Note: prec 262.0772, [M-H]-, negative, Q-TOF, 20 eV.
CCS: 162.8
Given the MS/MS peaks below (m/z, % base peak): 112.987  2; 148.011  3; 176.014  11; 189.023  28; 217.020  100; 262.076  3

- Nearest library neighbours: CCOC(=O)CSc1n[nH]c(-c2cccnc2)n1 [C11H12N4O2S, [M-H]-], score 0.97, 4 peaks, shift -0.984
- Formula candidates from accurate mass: C12H19Cl2NO (+0.4 ppm), C11H13N5OS (+1.5 ppm), C6H13F4N5S (+6.5 ppm), C10H17NO5S (+6.6 ppm); 20 CHNOPSFCl formulas within 10 ppm
- Empirical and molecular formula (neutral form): C11H13N5OS
- Main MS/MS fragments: 217.020 C9H5N4OS-; 189.023 C8H5N4S-
- Functional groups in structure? amide, thioether, pyridine
- Structure, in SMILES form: CN(C)C(=O)CSc1n[nH]c(-c2ccccn2)n1
- Compound: N,N-dimethyl-2-{[5-(pyridin-2-yl)-1H-1,2,4-triazol-3-yl]sulfanyl}acetamide
